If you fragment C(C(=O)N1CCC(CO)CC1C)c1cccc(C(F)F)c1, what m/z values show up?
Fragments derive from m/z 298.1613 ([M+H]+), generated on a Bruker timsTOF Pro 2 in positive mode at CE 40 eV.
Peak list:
mass/charge:
91.055 93.071 95.086 110.097 112.113 123.061 128.108 130.123 141.052 149.041 166.067
norm. int.:
4 2 13 4 10 4 11 27 100 3 5
annotation:
- - [C7H11+] [C7H12N+] [C7H14N+] - [C7H14NO+] [C7H16NO+] [C8H7F2+] - [C9H9FNO+]
Ion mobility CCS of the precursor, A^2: 171.4
